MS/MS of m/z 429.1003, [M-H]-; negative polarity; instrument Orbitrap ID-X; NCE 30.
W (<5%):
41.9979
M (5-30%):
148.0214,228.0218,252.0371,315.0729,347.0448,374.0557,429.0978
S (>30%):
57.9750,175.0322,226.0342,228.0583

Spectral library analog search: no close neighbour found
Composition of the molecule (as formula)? C21H17F3N4OS
Any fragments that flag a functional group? 41.9979 = cyanate
Q: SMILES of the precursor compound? CCc1nn2c(CNC(=O)c3ccc(C(F)(F)F)cc3)c(-c3ccccc3)nc2s1
Compound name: N-({2-ETHYL-6-PHENYLIMIDAZO[2,1-B][1,3,4]THIADIAZOL-5-YL}METHYL)-4-(TRIFLUOROMETHYL)BENZAMIDE
